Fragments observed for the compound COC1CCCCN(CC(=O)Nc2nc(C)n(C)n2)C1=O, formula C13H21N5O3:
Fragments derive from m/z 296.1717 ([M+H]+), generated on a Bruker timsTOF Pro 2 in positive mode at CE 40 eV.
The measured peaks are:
medium at m/z 85.066 [C5H9O+], 96.081 [C6H10N+], 113.082 [C4H9N4+], 156.103 [C8H14NO2+].
strong at m/z 98.097 [C6H12N+], 128.107 [C7H14NO+].
CCS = 232.6
